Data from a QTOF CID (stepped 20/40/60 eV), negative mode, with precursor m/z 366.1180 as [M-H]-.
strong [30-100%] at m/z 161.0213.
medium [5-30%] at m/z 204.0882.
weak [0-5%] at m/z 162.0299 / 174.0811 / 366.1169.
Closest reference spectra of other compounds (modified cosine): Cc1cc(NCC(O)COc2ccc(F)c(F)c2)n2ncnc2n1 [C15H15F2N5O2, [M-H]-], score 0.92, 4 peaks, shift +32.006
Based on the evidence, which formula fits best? C16H16F3N5O2
For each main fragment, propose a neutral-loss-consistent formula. 204.0882 C9H10N5O-
Can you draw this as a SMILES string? Cc1cc(NCC(O)COc2cccc(C(F)(F)F)c2)n2ncnc2n1
